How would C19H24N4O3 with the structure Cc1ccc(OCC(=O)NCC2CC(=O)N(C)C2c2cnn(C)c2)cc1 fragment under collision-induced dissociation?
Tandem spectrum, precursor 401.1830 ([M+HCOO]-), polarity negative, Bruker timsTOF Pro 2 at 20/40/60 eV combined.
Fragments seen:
(355.1778 100)[C19H23N4O3-] (297.1723 43)[C17H21N4O-] (107.0507 26)[C7H7O-] (178.0985 23)[C9H12N3O-] (190.0981 2)[C10H12N3O-]
